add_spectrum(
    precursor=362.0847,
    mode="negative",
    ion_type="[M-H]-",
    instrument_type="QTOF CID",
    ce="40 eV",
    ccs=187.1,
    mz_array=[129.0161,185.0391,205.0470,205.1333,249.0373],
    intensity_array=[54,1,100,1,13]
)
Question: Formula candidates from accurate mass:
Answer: C18H15F2NO5 (+0.4 ppm), C16H17F4NO2S (+1.0 ppm), C16H20F3NOS2 (-5.1 ppm), C16H12F3N5O2 (-6.4 ppm), C15H19F2NO5S (-8.9 ppm); 108 CHNOPSFCl formulas within 10 ppm
Question: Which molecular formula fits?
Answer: C18H15F2NO5
Question: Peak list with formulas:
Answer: 205.0470 C12H7F2O-, 129.0161 C6H3F2O-
Question: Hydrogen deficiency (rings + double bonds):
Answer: 11
Question: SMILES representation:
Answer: O=C(O)C1COCCN1C(=O)c1ccc(Oc2ccc(F)c(F)c2)cc1
